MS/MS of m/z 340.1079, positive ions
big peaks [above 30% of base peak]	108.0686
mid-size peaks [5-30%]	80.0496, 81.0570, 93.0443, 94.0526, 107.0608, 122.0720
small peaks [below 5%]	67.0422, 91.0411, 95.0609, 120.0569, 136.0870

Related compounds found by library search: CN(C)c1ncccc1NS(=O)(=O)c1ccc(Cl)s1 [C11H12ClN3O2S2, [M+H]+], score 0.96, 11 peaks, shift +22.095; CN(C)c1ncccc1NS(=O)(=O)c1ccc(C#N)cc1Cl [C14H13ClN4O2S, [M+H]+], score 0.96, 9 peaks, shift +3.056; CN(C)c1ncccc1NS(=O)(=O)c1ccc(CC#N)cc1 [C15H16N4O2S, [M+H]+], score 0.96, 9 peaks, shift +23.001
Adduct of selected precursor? [M+H]+
Give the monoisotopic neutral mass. 339.1001
Which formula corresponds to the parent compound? C13H17N5O4S
Write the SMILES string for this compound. CN(C)c1ncccc1NS(=O)(=O)c1cn(C)c(=O)n(C)c1=O
Instrument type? Bruker timsTOF Pro 2
Collision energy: 60 eV
Collision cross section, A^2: 169.3
